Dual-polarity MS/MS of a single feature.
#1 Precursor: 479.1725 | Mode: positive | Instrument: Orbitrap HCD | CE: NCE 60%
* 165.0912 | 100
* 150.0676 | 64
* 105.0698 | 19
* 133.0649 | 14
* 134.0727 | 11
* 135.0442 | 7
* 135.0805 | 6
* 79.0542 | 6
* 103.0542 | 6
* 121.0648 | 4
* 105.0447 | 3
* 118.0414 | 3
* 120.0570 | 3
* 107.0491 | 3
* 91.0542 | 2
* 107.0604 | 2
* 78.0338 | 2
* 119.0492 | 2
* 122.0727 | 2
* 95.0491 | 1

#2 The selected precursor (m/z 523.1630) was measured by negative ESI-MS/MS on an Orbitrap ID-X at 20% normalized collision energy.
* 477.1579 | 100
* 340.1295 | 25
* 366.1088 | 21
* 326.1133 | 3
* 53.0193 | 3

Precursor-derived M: 478.1652 from 479.1725 as [M+H]+, 478.1648 from 523.1630 as [M+HCOO]-.
FORMULA: C25H23FN4O5
FRAGMENTS: from the [M+HCOO]- precursor, 477.1579 C25H22FN4O5-, 366.1088 C19H16N3O5-, 340.1295 C18H18N3O4-, 326.1133 C17H16N3O4-
SMILES: COc1ccc(CCn2c(=O)c3ncccc3n(CC(=O)Nc3ccc(F)cc3)c2=O)cc1OC
